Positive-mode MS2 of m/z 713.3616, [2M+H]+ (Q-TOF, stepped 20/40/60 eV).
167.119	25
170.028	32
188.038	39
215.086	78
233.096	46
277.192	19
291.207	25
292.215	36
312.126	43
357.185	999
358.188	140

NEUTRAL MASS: 356.1770
FORMULA: C17H28N2O4S
PRECURSOR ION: C34H57N4O8S2+
NAME: 2-[2-(3,3-dimethylcyclobutyl)acetyl]-N,N-dimethyl-5,5-dioxo-5lambda6-thia-2-azaspiro[3.4]octane-8-carboxamide
SMILES: CN(C)C(=O)C1CCS(=O)(=O)C12CN(C(=O)CC1CC(C)(C)C1)C2
